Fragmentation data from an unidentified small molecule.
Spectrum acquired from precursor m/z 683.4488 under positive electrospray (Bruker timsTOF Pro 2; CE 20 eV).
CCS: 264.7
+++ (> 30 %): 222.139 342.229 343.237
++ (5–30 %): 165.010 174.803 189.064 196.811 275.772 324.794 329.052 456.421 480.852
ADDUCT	[2M+H]+
FORMULA	C19H27N5O
SMILES	CC(C)N1CCC(N(C)C(=O)Cc2ccc(-n3cnnc3)cc2)CC1
